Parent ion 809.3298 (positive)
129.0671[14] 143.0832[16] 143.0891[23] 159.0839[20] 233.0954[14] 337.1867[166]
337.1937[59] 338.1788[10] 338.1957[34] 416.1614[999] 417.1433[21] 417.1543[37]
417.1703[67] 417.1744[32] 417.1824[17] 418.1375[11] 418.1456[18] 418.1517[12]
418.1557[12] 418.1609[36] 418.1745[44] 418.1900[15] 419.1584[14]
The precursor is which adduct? [2M+Na]+. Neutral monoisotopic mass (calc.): 393.1722. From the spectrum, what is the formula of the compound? C19H27N3O4S. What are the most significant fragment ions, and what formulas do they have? 416.1614 C19H27N3NaO4S+. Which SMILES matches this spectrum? NS(=O)(=O)N1CCC(C(=O)NC2c3ccccc3CC23CCOCC3)CC1. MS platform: Bruker timsTOF Pro 2. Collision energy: 60 eV.
